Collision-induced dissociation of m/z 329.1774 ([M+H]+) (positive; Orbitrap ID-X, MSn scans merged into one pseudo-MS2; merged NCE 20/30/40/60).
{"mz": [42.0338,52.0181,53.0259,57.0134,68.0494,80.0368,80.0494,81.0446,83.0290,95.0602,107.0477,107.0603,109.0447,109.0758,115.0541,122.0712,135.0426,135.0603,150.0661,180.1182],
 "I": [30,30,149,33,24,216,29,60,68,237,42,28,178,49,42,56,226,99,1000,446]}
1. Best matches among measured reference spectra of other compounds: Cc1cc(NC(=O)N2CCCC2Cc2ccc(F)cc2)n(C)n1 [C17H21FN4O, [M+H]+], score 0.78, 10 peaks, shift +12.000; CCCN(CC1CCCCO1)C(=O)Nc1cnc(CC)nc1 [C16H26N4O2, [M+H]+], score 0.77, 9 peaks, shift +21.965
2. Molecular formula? C18H21FN4O
3. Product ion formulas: 180.1182 C11H15FN+, 150.0661 C7H8N3O+, 135.0603 C9H8F+, 135.0426 C6H5N3O+, 109.0447 C7H6F+, 95.0602 C5H7N2+, 80.0368 C4H4N2+, 53.0259 C3H3N+
4. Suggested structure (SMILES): CCc1ncc(NC(=O)N2CCC(Cc3ccc(F)cc3)C2)cn1
